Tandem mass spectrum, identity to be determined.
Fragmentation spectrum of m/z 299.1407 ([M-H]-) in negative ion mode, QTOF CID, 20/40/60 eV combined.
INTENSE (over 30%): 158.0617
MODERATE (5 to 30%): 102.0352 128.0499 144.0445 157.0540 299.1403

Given [M-H]-, one obtains M = 299.1407 + 1.0073 = 300.1480 Da.
Accurate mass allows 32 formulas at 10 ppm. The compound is C17H20N2O3 (+1.9 ppm, 9 rings plus double bonds).
Diagnostic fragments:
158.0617 C10H8NO-, loss of C7H11NO2
157.0540 C10H7NO-, loss of C7H12NO2
144.0445 C9H6NO-, loss of C8H13NO2
128.0499 C9H6N-, loss of C8H13NO3
We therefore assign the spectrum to O=C(Cn1ccc(=O)c2ccccc21)NCCC1CCCO1, a compound of formula C17H20N2O3.
